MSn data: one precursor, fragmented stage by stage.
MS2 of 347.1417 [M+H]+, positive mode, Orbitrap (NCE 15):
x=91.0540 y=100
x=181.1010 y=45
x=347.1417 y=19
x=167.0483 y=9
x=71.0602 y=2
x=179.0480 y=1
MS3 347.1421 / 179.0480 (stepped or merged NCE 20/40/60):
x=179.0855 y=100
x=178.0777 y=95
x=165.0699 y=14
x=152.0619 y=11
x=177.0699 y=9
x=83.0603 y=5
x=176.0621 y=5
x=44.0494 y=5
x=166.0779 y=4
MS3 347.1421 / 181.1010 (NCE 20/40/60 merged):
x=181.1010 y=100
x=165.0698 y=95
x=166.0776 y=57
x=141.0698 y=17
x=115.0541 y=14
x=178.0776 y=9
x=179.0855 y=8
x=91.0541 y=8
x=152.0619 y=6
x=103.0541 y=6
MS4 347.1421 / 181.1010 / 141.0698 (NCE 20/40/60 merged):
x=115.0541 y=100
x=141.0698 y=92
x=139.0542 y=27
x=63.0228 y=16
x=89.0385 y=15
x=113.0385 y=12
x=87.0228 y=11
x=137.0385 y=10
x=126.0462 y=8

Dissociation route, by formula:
C18H23N2O3S+, minus C13H12 gives C5H11N2O3S+
FORMULA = C18H22N2O3S
NAME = N-benzyl-2-[benzyl(methylsulfonyl)amino]-N-methylacetamide
SMILES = CN(Cc1ccccc1)C(=O)CN(Cc1ccccc1)S(C)(=O)=O
